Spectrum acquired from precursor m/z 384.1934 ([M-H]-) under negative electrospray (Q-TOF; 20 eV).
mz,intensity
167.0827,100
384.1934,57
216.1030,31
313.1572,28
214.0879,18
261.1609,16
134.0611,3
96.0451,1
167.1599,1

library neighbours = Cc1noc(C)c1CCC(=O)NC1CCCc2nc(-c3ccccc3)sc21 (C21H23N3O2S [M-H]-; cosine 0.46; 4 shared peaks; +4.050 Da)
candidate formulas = C21H27N3O4 (+1.4 ppm), C13H31N5O6S (+3.0 ppm), C15H29F2N3O6 (-4.6 ppm), C11H25F6N7O (-4.7 ppm), C22H28FN3S (+4.9 ppm); 63 CHNOPSFCl formulas within 10 ppm
formula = C21H27N3O4
groups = amide, benzene ring, furan
name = N-({[(furan-2-yl)methyl]carbamoyl}methyl)-N,3-dimethyl-2-[(2-methylphenyl)formamido]butanamide
smiles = Cc1ccccc1C(=O)NC(C(=O)N(C)CC(=O)NCc1ccco1)C(C)C
